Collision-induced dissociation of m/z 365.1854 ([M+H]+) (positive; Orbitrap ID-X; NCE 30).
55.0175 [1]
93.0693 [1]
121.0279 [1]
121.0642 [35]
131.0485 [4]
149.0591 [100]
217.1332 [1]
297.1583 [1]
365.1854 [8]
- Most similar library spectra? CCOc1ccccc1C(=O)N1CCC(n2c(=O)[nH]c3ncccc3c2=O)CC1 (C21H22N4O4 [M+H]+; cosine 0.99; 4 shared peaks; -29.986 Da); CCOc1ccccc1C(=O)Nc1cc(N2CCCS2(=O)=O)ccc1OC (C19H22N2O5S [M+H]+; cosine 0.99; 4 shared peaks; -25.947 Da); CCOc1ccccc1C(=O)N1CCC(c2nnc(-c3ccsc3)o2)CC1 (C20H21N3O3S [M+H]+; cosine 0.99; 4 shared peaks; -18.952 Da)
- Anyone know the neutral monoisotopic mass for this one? 364.1787
- Candidate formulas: C17H25ClN6O (+0.8 ppm), C22H24N2O3 (-1.6 ppm), C16H30Cl2N4O (-4.2 ppm); 30 CHNOPSFCl formulas within 5 ppm
- Proposed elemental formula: C22H24N2O3
- Formula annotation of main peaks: 149.0591 C9H9O2+, 131.0485 C9H7O+, 121.0642 C8H9O+
- What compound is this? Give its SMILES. CCOc1ccccc1C(=O)Nc1ccc2c(c1)CCCN2C(=O)C1CC1
